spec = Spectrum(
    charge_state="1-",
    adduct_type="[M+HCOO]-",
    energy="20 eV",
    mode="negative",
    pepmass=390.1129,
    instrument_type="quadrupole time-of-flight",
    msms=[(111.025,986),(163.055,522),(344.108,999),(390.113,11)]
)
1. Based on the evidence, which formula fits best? C14H20FN3O4S
2. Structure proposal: CS(=O)(=O)N1CCN(C(=O)NCCOc2ccc(F)cc2)CC1
